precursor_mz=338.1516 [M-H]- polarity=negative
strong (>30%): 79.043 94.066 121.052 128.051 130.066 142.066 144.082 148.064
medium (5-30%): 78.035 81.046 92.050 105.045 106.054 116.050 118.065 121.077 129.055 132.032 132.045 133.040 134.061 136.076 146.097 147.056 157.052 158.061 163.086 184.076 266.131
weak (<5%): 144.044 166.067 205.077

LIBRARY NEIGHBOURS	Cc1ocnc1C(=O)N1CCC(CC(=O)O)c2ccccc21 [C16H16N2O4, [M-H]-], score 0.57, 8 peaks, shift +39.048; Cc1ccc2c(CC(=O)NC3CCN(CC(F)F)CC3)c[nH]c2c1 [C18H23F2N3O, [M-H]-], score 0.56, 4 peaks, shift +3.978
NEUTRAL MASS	339.1583
CANDIDATE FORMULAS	C13H27Cl2N5O (-1.1 ppm), C19H21N3O3 (+1.7 ppm), C11H25N5O5S (+3.6 ppm); 43 CHNOPSFCl formulas within 10 ppm
FORMULA	C19H21N3O3
SMILES	Cn1cc(C2CC2C(=O)N2CCC(CC(=O)O)c3ccccc32)cn1
INSTRUMENT	Bruker timsTOF Pro 2
COLLISION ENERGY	60 eV
CCS	179.5
